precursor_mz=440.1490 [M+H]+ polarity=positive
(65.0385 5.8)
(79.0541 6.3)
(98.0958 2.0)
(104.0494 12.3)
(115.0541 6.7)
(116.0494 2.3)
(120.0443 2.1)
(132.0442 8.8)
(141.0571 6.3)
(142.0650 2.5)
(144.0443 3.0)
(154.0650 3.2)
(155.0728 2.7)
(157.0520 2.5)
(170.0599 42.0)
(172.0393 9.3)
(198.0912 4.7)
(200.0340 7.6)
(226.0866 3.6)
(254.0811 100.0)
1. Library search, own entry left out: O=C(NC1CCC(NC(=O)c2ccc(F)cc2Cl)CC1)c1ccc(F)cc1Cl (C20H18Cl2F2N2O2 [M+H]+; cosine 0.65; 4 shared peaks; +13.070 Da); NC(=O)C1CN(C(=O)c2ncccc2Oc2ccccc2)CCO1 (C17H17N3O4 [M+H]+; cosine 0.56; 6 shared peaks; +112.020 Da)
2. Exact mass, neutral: 439.1420
3. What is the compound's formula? C27H21NO5
4. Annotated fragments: 254.0811 C15H12NO3+; 200.0340 C11H6NO3+; 172.0393 C10H6NO2+; 170.0599 C11H8NO+; 141.0571 C10H7N+; 132.0442 C8H6NO+; 104.0494 C7H6N+; 79.0541 C6H7+
5. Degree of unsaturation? 18
6. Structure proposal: O=C(OCC(=O)c1cccc2ccccc12)c1cccc(N2C(=O)C3CC=CCC3C2=O)c1
7. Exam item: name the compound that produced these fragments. 2-(1-naphthyl)-2-oxoethyl 3-(1,3-dioxo-1,3,3a,4,7,7a-hexahydro-2H-isoindol-2-yl)benzoate
8. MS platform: Orbitrap ID-X, MSn scans merged into one pseudo-MS2
9. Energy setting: merged NCE 15/20/40/60
